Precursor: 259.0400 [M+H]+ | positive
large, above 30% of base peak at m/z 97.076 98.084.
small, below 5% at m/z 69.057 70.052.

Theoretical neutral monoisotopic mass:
258.0327
Suggest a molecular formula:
C11H12Cl2N2O
What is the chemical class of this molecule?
Halobenzenes
Report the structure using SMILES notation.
Clc1cccc(Cl)c1OC(C)C1=NCCN1
Proper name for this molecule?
Lofexidine
MS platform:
Orbitrap ID-X
Energy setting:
NCE 60
